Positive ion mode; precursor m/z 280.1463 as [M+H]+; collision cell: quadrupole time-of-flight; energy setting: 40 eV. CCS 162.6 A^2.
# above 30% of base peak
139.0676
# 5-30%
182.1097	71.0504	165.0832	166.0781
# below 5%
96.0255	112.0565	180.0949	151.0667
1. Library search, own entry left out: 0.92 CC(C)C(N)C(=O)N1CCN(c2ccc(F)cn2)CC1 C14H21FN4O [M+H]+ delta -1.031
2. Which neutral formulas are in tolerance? C14H18FN3O2 (+2.6 ppm), C12H23FNO3P (-3.3 ppm), C9H18F5N3O (+7.2 ppm), C9H21N5O3S (+9.0 ppm); 14 CHNOPSFCl formulas within 10 ppm
3. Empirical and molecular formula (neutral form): C14H18FN3O2
4. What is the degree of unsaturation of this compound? 7
5. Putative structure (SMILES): O=C(C1CCCO1)N1CCN(c2cccc(F)n2)CC1
